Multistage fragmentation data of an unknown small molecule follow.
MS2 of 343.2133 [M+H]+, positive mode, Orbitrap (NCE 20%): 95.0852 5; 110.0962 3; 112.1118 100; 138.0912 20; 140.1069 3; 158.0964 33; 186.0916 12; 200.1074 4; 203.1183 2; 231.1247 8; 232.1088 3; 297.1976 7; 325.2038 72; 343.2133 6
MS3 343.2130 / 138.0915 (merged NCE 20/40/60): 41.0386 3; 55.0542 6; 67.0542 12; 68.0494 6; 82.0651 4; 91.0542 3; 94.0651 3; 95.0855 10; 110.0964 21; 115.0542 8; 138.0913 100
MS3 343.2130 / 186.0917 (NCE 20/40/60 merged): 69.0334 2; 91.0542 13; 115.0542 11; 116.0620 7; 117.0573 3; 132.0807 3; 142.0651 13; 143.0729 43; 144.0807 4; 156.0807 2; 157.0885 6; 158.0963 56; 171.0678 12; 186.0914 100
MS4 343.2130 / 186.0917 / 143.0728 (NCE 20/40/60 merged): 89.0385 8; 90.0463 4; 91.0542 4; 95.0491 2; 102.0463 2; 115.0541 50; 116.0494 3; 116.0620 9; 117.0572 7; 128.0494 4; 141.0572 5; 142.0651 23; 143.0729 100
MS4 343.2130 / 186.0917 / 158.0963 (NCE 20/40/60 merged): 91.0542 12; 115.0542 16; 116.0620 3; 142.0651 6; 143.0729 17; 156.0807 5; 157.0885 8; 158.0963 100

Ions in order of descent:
C19H27N4O2+, minus C11H15N3O gives C8H12NO+
MolecularFormula:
C19H26N4O2
Annotation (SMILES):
c1(-n2nnc(CC(=O)N3CCCC3C(C)(C)O)c2C)ccc(C)cc1
